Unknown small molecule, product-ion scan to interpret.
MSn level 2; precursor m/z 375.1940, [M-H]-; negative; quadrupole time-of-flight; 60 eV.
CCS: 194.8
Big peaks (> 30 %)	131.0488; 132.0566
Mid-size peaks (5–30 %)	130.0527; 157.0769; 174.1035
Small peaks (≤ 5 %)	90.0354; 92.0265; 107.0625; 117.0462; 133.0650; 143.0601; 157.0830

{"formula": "C21H24N6O", "smiles": "Cc1nc2c(cnn2C(C)C)cc1C(=O)NCCCc1nc2ccccc2[nH]1", "name": "N-[3-(1H-1,3-benzodiazol-2-yl)propyl]-6-methyl-1-(propan-2-yl)-1H-pyrazolo[3,4-b]pyridine-5-carboxamide"}
